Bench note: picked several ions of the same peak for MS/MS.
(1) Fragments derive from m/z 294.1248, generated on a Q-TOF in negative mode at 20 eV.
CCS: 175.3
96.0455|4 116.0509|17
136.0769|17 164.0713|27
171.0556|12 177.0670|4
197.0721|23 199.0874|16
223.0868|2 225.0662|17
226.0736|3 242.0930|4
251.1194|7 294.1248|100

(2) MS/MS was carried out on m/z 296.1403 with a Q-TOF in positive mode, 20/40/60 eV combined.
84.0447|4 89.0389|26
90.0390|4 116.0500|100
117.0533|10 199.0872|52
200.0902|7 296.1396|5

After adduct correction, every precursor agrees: 295.1321 from 294.1248 as [M-H]-; 295.1330 from 296.1403 as [M+H]+.
- What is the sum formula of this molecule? C17H17N3O2
- Fragment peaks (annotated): from the [M+H]+ precursor, 199.0872 C12H11N2O+; 116.0500 C8H6N+; 89.0389 C7H5+; 84.0447 C4H6NO+
- Structure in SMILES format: C(#N)c1cccc(CN2C(=O)CCC2C(=O)NCC#CC)c1
